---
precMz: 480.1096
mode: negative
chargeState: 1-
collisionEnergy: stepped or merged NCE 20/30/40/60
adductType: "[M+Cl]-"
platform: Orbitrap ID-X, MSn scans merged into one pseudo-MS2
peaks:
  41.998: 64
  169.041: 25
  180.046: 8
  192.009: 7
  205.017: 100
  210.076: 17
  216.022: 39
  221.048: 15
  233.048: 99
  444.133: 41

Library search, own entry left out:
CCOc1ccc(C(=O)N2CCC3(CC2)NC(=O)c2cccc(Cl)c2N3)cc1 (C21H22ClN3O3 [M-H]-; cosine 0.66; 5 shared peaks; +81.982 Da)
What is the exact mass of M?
445.1404
Formulas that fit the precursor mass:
C22H24ClN3O5 (-0.6 ppm), C19H27NO9S (-1.0 ppm), C18H25FN3O7P (-2.7 ppm), C18H31ClF2NO3PS (-3.8 ppm); 117 CHNOPSFCl formulas within 5 ppm
Deduce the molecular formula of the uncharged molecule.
C22H24ClN3O5
Fragment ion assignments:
444.133 C22H23ClN3O5-; 233.048 C12H10ClN2O-; 221.048 C11H10ClN2O-; 216.022 C12H7ClNO-; 205.017 C10H6ClN2O-; 169.041 C10H5N2O-; 41.998 CNO-
Which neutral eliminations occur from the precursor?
ClH (hydrogen chloride) to 444.133
Which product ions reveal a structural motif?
41.998 = cyanate
Class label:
Organoheterocyclic compounds > Piperidines
Canonical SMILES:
c1(OC)cc(C(=O)N2CCC3(CC2)NC(=O)c2ccc(Cl)cc2N3)cc(OC)c1OC
Proposed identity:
7'-CHLORO-1-(3,4,5-TRIMETHOXYBENZOYL)-3',4'-DIHYDRO-1'H-SPIRO[PIPERIDINE-4,2'-QUINAZOLIN]-4'-ONE
